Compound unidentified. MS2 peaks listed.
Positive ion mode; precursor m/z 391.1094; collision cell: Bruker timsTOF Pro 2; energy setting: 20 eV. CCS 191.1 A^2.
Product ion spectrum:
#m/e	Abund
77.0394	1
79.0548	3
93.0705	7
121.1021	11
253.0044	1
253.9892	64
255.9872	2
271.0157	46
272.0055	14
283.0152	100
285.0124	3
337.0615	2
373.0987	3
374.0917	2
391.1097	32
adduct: [M+H]+
neutral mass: 390.1014
fragments: 283.0152 C11H9Cl2N4O+; 271.0157 C10H9Cl2N4O+; 253.9892 C10H6Cl2N3O+; 121.1021 C9H13+; 93.0705 C7H9+; 79.0548 C6H7+
formula: C19H20Cl2N4O
groups: amide, benzene ring, aryl chloride
name: 1-(2,6-dichlorophenyl)-3-(2,3-dicyclopropylazetidine-1-carbonyl)-5-methyl-1H-1,2,4-triazole
smiles: Cc1nc(C(=O)N2CC(C3CC3)C2C2CC2)nn1-c1c(Cl)cccc1Cl
